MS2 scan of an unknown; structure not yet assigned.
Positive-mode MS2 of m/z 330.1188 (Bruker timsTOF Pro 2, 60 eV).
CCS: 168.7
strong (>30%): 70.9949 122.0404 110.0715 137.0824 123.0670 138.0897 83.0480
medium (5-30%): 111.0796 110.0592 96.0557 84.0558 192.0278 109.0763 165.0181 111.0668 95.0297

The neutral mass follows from [M+H]+ as 330.1188 - 1.0073 = 329.1115 Da.
54 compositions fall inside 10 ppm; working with C16H16FN5S (+1.5 ppm; RDBE 11).
Interpretation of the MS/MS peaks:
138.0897 C6H10N4+, loss of C10H7FNS
137.0824 C6H9N4+, loss of C10H8FNS
123.0670 C5H7N4+, loss of C11H10FNS
111.0796 C5H9N3+, loss of C11H8FN2S
110.0715 C5H8N3+, loss of C11H9FN2S
110.0592 C4H6N4+, loss of C12H11FNS
96.0557 C4H6N3+, loss of C12H11FN2S
84.0558 C3H6N3+, loss of C13H11FN2S
83.0480 C3H5N3+, loss of C13H12FN2S
Q: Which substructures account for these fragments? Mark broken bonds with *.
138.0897 *N1CCn2c(C)nnc2C1
137.0824 *N1CCn2c(C)nnc2C1
123.0670 *c1nnc2n1CCN(*)C2
84.0558 *c1nnc(C)n1*
Match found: C16H16FN5S / Cc1nnc2n1CCN(Cc1csc(-c3ccc(F)cc3)n1)C2
